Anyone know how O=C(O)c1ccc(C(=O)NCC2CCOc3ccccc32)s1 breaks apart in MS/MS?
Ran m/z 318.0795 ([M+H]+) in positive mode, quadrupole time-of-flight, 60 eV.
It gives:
(154.981,31) C6H3O3S+,(147.082,8) C10H11O+,(145.065,6) C10H9O+,(132.058,17) C9H8O+,(131.049,10) C9H7O+,(128.063,4) C10H8+,(127.055,10) C10H7+,(119.086,18) C9H11+,(119.049,3) C8H7O+,(115.054,5) C9H7+,(110.991,54) C5H3OS+,(107.050,40) C7H7O+,(103.055,4) C8H7+,(91.054,100) C7H7+,(82.995,13) C4H3S+,(81.032,3) C5H5O+,(79.054,4) C6H7+,(77.040,19) C6H5+
CCS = 171.2
